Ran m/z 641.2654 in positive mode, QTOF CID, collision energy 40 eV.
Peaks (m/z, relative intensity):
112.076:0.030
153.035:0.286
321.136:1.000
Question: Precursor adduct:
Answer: [2M+H]+
Question: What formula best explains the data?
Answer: C15H17FN4O3
Question: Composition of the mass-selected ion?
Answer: C30H35F2N8O6+
Question: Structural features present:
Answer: amide; alcohol; methoxy; benzene ring; pyrrolidine; aryl fluoride
Question: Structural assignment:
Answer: COC1CN(C(=O)c2ccc(CO)c(F)c2)CC1c1c[nH]nn1
